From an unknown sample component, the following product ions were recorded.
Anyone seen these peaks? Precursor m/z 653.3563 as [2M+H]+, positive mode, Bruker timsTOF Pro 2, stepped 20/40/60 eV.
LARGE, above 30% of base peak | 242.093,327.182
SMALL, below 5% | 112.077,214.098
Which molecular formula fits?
C18H22N4O2
Connectivity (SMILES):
Cc1ccc(NC(=O)c2cn[nH]c2C)cc1C(=O)N1CCCCC1
